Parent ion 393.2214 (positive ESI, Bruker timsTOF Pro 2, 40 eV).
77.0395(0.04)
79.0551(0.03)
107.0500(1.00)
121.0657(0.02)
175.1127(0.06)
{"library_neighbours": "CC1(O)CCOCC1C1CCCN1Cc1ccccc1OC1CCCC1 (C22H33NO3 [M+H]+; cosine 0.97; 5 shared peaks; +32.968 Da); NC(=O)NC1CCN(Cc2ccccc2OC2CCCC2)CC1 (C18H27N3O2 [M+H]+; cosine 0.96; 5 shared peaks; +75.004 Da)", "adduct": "[M+H]+", "neutral_mass": "392.2134", "formula": "C21H32N2O3S", "smiles": "O=S1(=O)CCN(C2CCN(Cc3ccccc3OC3CCCC3)CC2)CC1"}
